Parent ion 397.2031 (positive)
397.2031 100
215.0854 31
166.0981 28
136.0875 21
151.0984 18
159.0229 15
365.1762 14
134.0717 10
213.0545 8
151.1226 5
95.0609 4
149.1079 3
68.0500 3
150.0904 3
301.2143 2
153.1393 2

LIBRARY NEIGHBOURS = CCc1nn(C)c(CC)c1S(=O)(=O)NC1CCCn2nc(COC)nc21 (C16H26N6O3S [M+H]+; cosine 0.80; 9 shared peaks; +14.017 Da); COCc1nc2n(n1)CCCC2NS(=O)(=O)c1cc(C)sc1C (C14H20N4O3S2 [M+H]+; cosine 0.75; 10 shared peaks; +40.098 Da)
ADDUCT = [M+H]+
CANDIDATE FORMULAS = C17H28F4N4S (-3.2 ppm), C17H28N6O3S (+3.7 ppm), C12H26F2N10OS (-5.5 ppm); 80 CHNOPSFCl formulas within 10 ppm
FORMULA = C17H28N6O3S
PRECURSOR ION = C17H29N6O3S+
FRAGMENTS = 166.0981 C8H12N3O+, 151.0984 C7H11N4+, 136.0875 C7H10N3+
GROUPS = methoxy; sulfonamide; pyrazole
SMILES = COCc1nc2n(n1)CCCC2NS(=O)(=O)c1c(C)nn(CC(C)C)c1C
INSTRUMENT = Bruker timsTOF Pro 2
COLLISION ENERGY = 20/40/60 eV combined
CCS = 197.4
